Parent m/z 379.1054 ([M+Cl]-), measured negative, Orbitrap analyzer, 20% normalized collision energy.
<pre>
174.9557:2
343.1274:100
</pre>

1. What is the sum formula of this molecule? C16H19F3N2O3
2. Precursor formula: C16H19ClF3N2O3-
3. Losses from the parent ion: ClH (hydrogen chloride) to 343.1274
4. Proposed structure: CC(C)(C)OC(=O)N1CC(C(=O)Nc2cccc(C(F)(F)F)c2)C1
